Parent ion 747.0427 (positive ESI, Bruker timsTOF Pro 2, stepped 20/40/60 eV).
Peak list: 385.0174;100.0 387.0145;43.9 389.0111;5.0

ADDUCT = [2M+Na]+
NEUTRAL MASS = 362.0274
FORMULA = C12H15ClN4O3S2
RDBE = 7
